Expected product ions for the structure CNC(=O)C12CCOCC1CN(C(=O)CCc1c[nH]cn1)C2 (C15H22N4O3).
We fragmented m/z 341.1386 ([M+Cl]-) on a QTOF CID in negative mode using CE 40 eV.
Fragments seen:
<peaks>
- 68.9959 (0.14),
- 121.0402 (1.00),
- 154.0558 (0.24),
- 183.1135 (0.22),
- 266.1017 (0.18),
- 279.0549 (0.02),
- 306.1639 (0.18)
</peaks>
